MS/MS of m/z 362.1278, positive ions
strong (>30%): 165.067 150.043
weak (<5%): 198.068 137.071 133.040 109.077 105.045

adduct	[M+H]+
candidate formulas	C18H20ClN3O3 (+3.3 ppm), C17H20N3O4P (+3.8 ppm), C11H23NO12 (-4.2 ppm), C16H19F4N3S (-8.5 ppm), C11H25ClN3O6P (+9.9 ppm); 88 CHNOPSFCl formulas within 10 ppm
formula	C18H20ClN3O3
rdbe	10
smiles	COc1ncc(C)cc1NC(=O)N1CCOC(c2ccc(Cl)cc2)C1
name	2-(4-chlorophenyl)-N-(2-methoxy-5-methylpyridin-3-yl)morpholine-4-carboxamide
instrument	Bruker timsTOF Pro 2
collision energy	40 eV
ccs	189.6
